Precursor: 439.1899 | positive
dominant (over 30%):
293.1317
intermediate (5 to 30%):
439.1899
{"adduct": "[M+H]+", "neutral_mass": "438.1838", "formula": "C22H26N6O2S", "groups": "tertiary amine; sulfonamide; benzene ring; piperazine", "smiles": "O=S(=O)(c1ccc2c(c1)CCCC2)N1CCN(Cc2nnnn2-c2ccccc2)CC1", "instrument": "Orbitrap ID-X", "collision_energy": "NCE 15"}
